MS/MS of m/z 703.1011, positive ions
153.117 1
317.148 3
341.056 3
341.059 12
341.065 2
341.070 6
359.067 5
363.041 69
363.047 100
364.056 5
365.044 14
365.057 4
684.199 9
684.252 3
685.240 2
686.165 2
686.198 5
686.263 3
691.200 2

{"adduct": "[2M+Na]+", "formula": "C14H16N2O4S2", "instrument": "Bruker timsTOF Pro 2", "collision_energy": "20 eV", "ccs": "241.0"}
